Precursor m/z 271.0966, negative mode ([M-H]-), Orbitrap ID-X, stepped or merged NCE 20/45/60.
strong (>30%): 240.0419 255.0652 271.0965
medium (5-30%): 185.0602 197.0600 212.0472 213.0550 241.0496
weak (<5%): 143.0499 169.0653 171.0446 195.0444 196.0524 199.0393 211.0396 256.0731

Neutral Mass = 272.1049
Precursor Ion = C16H15O4-
Fragments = 255.0652 C15H11O4-; 241.0496 C14H9O4-; 240.0419 C14H8O4-; 213.0550 C13H9O3-; 212.0472 C13H8O3-
Formula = C16H16O4
Rdbe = 9
Class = Stilbenes
Np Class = Shikimates and Phenylpropanoids > Stilbenoids
Groups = phenol; methoxy; benzene ring
Smiles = COc1cc(C=Cc2ccc(O)c(O)c2)cc(OC)c1
Name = 3'-Hydroxypterostilbene
Reported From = Sphaerophysa salsula
